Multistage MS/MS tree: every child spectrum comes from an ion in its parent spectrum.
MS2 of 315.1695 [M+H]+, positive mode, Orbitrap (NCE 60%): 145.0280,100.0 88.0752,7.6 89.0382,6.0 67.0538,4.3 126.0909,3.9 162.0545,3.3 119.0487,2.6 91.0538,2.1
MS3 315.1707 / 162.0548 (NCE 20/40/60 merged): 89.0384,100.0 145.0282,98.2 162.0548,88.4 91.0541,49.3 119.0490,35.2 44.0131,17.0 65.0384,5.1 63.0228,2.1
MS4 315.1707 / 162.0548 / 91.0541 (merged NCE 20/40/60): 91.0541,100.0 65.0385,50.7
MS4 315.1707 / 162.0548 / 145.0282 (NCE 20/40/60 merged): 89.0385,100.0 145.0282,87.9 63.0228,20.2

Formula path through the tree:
C18H23N2O3+, minus C9H15NO gives C9H8NO2+, minus C2HNO2 gives C7H7+
C18H23N2O3+, minus C9H15NO gives C9H8NO2+, minus H3N gives C9H5O2+
Formula	C18H22N2O3
Smiles	O=C(NCC1(N2CCOCC2)CCC1)c1cc2ccccc2o1
